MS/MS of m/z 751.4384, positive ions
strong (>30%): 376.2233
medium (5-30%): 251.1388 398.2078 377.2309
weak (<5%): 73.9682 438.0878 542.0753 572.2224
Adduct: [2M+H]+
Formula: C20H29N3O4
Fragments: 376.2233 C20H30N3O4+, 251.1388 C13H19N2O3+
Groups: amide, urea, benzene ring
Smiles: O=C(CCNC(=O)NC1CCCCC1)NCCc1ccc2c(c1)OCCO2
Name: 3-[(cyclohexylcarbamoyl)amino]-N-[2-(2,3-dihydro-1,4-benzodioxin-6-yl)ethyl]propanamide
Instrument: Bruker timsTOF Pro 2
Collision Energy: 20 eV
Ccs: 269.4
